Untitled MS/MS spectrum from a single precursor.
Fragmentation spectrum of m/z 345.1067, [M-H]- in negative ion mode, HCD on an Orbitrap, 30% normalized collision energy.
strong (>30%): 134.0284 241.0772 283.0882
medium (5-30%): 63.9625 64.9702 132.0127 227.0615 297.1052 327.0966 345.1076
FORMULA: C13H22N4O3S2
SMILES: c1cc(NCC(C)(O)CSC)nnc1S(=O)(=O)NCC1CC1
